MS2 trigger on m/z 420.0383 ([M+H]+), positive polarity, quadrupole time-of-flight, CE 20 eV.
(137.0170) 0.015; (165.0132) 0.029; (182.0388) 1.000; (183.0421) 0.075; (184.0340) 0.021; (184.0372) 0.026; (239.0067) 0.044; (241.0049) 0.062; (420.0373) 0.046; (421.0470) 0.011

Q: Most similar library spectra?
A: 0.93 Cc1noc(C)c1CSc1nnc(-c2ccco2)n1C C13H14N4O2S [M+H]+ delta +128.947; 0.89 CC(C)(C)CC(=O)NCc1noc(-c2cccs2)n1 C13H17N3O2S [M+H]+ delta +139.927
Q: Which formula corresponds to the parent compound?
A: C18H18BrN3O2S
Q: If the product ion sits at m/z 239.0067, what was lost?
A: C7H7N3OS
Q: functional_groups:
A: amide; benzene ring; imidazole; thiazole; aryl bromide
Q: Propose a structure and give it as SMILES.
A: c1cc(Br)cc(C2(NC(=O)Cc3cn4ccsc4n3)CCOCC2)c1
